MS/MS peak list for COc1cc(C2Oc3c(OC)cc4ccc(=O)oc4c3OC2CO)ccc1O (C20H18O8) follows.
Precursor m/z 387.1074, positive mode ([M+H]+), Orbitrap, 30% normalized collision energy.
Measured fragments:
major: 131.049, 162.068, 337.071
moderate: 145.065, 150.068, 161.060, 207.029, 209.045
